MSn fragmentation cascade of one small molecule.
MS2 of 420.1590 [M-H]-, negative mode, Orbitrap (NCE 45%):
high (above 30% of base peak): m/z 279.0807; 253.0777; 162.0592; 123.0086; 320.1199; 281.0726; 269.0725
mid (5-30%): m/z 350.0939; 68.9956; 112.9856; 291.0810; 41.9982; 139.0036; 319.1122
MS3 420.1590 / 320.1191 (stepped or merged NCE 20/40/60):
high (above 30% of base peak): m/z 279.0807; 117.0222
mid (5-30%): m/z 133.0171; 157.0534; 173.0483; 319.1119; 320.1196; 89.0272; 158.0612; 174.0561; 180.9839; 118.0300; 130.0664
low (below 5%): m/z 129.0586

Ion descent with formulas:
C20H26N3O5S-, minus C4H6NO2 gives C16H20N2O3S-
Question: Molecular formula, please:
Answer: C20H27N3O5S
Question: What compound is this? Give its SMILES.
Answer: CCc1noc(NC(C)=O)c1-c1ccc(OC)c(S(=O)(=O)N2CCC(C)CC2)c1
Question: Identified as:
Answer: N-(3-ETHYL-4-{4-METHOXY-3-[(4-METHYLPIPERIDIN-1-YL)SULFONYL]PHENYL}-1,2-OXAZOL-5-YL)ACETAMIDE
